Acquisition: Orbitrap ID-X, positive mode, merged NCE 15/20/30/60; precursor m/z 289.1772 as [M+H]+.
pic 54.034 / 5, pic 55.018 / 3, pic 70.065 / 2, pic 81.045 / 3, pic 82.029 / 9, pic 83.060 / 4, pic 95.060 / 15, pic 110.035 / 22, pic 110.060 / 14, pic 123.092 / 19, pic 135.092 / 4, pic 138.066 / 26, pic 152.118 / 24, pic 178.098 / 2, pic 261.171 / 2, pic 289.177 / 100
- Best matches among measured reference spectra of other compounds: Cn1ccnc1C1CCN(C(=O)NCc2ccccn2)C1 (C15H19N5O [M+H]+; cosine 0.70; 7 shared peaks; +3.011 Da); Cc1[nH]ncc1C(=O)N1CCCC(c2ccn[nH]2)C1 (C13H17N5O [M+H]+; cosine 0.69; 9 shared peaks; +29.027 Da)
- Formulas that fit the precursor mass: C14H20N6O (+0.2 ppm), C14H28N2S2 (+1.8 ppm), C19H22F2 (+3.4 ppm); 8 CHNOPSFCl formulas within 5 ppm
- What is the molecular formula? C14H20N6O
- Structure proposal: CCn1cc(CC(=O)N2CCCC(c3ncc[nH]3)C2)nn1
